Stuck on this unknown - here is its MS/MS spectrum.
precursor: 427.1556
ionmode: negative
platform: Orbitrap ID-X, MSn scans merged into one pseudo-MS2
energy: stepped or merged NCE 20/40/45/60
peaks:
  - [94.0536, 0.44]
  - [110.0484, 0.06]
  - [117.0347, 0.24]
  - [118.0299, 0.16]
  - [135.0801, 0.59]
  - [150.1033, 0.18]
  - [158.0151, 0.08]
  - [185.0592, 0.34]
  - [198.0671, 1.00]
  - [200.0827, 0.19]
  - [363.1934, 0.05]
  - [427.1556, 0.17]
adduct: [M-H]-
formula: C20H24N6O3S
rdbe: 12
groups: methoxy, sulfonamide, benzene ring, pyrazole
smiles: COc1ccccc1-c1ccc(N2CC(N(C)S(=O)(=O)c3c(C)n[nH]c3C)C2)nn1
